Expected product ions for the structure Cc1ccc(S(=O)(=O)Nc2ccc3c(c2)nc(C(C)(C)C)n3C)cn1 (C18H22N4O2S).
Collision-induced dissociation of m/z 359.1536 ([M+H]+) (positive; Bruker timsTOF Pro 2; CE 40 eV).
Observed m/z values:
BEGIN PEAKS
peak 203.142 I=1.00
peak 126.039 I=0.30
peak 188.118 I=0.16
peak 126.047 I=0.08
peak 147.082 I=0.07
peak 202.135 I=0.07
peak 174.076 I=0.07
peak 124.030 I=0.07
peak 255.167 I=0.06
peak 126.035 I=0.06
peak 279.163 I=0.06
peak 359.153 I=0.05
peak 122.096 I=0.05
peak 188.125 I=0.05
peak 242.028 I=0.04
END PEAKS
